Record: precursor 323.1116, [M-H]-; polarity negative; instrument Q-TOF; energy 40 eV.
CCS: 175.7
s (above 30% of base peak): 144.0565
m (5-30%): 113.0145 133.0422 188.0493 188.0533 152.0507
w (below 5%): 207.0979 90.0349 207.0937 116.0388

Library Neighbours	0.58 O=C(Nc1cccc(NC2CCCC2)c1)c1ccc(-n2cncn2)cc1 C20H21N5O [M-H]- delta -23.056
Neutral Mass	324.1198
Formula	C15H15F3N4O
Groups	amide, benzene ring, trifluoromethyl
Smiles	O=C(Cn1cc(-c2ccccc2)nn1)N(CC(F)(F)F)C1CC1
